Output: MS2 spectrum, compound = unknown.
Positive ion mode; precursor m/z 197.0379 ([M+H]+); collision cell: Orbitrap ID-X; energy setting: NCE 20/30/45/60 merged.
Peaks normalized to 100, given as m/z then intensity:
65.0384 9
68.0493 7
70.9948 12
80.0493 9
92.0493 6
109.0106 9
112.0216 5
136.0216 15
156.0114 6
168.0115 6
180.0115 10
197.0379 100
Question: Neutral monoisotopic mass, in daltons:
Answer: 196.0306
Question: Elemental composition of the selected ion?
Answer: C8H9N2O2S+
Question: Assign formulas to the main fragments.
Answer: 180.0115 C8H6NO2S+; 136.0216 C7H6NS+
Question: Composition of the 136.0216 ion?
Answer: C7H6NS+
Question: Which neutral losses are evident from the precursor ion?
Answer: H3N (ammonia) to 180.0115
Question: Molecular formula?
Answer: C8H8N2O2S
Question: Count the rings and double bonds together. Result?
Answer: 6
Question: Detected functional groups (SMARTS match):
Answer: carboxylic acid; thiophene; pyrazole
Question: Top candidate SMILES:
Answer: Cc1nn(C)c2sc(C(=O)O)cc12
